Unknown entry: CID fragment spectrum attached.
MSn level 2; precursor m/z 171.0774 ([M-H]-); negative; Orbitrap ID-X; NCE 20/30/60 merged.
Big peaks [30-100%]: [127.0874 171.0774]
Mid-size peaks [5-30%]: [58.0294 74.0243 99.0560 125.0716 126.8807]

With [M-H]- as the ion type, we get M = 171.0774 + 1.0073 = 172.0847.
One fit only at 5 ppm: C7H12N2O3 (error -0.7 ppm, ring plus double bond equivalents 3).
Annotated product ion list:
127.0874 C6H11N2O-, loss of carbon dioxide (CO2)
125.0716 C6H9N2O-, loss of formic acid (or H2O + CO) (CH2O2)
99.0560 C4H7N2O-, loss of C3H4O2
74.0243 C2H4NO2-, loss of C5H7NO; glycinate
58.0294 C2H4NO-, loss of C5H7NO2
Pieces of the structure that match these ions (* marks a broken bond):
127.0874 *CNC(=O)C1CCCN1
125.0716 *CNC(=O)C1CCCN1
74.0243 *NCC(=O)O
How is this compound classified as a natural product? Amino acids and Peptides > Small peptides
Organisms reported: Homo sapiens
It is H-pro-gly-oh, C7H12N2O3; SMILES string O=C(O)CNC(=O)C1CCCN1.
